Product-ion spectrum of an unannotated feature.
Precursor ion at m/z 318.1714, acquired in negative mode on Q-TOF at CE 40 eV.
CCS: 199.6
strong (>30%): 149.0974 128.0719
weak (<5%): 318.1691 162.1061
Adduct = [M-H]-
Formula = C18H25NO4
Smiles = CC(C)(C)c1ccccc1OCC(=O)N1CCC(C(=O)O)CC1
